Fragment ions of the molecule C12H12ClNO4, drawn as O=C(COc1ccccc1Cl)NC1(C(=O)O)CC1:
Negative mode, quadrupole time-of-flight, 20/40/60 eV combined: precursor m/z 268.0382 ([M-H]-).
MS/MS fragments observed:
112.040 | 59
126.996 | 1000
140.035 | 137
